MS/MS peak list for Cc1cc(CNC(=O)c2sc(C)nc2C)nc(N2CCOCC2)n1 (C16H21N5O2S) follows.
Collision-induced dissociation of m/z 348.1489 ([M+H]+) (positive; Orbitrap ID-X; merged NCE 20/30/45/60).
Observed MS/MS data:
MAJOR [>30%] | 140.0160 [C6H6NOS+] / 348.1482 [C16H22N5O2S+] / 160.0425 / 112.0211 [C5H6NS+] / 118.0318
MODERATE [5-30%] | 70.9946 / 191.0271 / 132.0475
MINOR [<5%] | 163.0320 / 192.1130 [C10H14N3O+] / 88.0210 / 114.0544 / 56.0491 [C3H6N+] / 90.0367 / 86.0596 [C4H8NO+] / 59.9899
